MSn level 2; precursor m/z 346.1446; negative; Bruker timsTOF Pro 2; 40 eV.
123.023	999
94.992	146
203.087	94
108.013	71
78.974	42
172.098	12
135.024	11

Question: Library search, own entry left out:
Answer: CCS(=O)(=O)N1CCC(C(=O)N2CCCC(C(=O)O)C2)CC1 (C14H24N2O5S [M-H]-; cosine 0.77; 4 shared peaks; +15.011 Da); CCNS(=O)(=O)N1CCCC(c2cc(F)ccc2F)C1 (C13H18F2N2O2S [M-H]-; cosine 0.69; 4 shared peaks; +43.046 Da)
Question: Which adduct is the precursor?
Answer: [M-H]-
Question: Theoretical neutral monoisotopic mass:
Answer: 347.1515
Question: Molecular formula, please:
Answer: C14H25N3O5S
Question: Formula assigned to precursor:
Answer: C14H24N3O5S-
Question: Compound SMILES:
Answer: CCN(CC(C)C#N)S(=O)(=O)N1CCC(COC)(C(=O)O)CC1
